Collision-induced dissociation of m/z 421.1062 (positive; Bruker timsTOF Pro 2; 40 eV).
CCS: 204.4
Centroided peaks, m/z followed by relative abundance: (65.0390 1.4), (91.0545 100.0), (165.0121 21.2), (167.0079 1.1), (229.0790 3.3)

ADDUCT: [M+H]+
CANDIDATE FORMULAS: C21H9FN10 (-1.5 ppm), C15H23Cl2N6O2P (-1.9 ppm), C18H15F3N6OS (+2.2 ppm), C14H20N4O9S (+9.1 ppm); 258 CHNOPSFCl formulas within 10 ppm
FORMULA: C18H15F3N6OS
PRECURSOR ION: C18H16F3N6OS+
SMILES: Cc1nn(Cc2ccccc2)c2sc(C(=O)NCc3nc(C(F)(F)F)n[nH]3)cc12
